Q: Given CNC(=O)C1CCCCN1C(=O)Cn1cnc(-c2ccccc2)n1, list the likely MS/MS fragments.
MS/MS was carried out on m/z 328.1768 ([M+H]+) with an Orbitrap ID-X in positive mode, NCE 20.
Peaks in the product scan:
269.139 100
297.134 24
183.113 10
328.177 4
84.081 2
